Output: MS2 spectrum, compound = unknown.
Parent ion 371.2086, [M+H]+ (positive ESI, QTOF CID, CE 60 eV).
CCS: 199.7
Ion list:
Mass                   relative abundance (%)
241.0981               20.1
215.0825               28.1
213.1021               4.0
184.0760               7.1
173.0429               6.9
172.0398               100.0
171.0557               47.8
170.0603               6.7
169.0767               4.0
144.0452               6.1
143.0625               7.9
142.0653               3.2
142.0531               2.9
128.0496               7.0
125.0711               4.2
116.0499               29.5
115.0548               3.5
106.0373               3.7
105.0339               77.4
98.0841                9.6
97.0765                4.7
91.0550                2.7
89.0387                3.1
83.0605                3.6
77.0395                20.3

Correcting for [M+H]+, the parent compound comes out at 371.2086 - 1.0073 = 370.2013 Da.
Of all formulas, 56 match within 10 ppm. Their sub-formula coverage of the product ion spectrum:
C13H26N10OS +0.4 ppm, 80%
C20H26N4O3 +2.2 ppm, 96%
C15H27ClN8O +4.6 ppm, 76%
best_formula=C20H26N4O3 ppm_error=+2.2 rdbe=10
The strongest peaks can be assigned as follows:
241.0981 C14H13N2O2+, loss of C6H14N2O
215.0825 C12H11N2O2+, loss of C8H16N2O
172.0398 C10H6NO2+, loss of C10H21N3O
171.0557 C10H7N2O+, loss of C10H20N2O2
143.0625 C9H7N2+, loss of C11H20N2O3
128.0496 C9H6N+, loss of C11H21N3O3
116.0499 C8H6N+, loss of C12H21N3O3
98.0841 C5H10N2+, loss of C15H17N2O3
77.0395 C6H5+, loss of C14H22N4O3; phenyl
Bond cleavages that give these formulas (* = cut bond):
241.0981 *CCN(CC*)C(=O)c1cc(-c2ccccc2)on1
172.0398 *C(=O)c1cc(-c2ccccc2)on1
98.0841 *CN1CCN(*)CC1
77.0395 *c1ccccc1
Result: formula C20H26N4O3, SMILES CCN(CC)C(=O)CN1CCN(C(=O)c2cc(-c3ccccc3)on2)CC1
